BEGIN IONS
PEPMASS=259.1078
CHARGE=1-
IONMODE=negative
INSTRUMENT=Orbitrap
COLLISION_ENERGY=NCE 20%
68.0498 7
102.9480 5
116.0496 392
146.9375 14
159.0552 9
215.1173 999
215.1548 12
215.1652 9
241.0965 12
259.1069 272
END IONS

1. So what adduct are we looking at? [M-H]-
2. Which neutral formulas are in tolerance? C9H17ClN6O (-0.6 ppm), C10H20F3O2P (-0.9 ppm), C9H16F4N2O2 (+1.1 ppm), C11H20ClF3O (-1.5 ppm), C14H16N2O3 (-3.9 ppm); 9 CHNOPSFCl formulas within 5 ppm
3. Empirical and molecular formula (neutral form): C14H16N2O3
4. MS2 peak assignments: 215.1173 C13H15N2O-; 116.0496 C8H6N-
5. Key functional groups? carboxylic acid; amide; benzene ring; indole
6. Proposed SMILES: CCCC(NC(=O)c1cc2ccccc2[nH]1)C(=O)O
